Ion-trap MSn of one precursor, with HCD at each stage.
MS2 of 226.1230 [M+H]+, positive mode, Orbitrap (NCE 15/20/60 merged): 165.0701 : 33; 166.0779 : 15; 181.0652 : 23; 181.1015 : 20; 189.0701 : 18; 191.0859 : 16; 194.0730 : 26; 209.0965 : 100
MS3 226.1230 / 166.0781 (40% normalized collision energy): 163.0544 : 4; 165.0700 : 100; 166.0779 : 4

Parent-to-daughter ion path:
C15H16NO+, minus C2H6NO gives C13H10+
{"formula": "C15H15NO", "name": "OG-L002", "smiles": "c1cc(C2CC2N)ccc1-c1cccc(O)c1"}
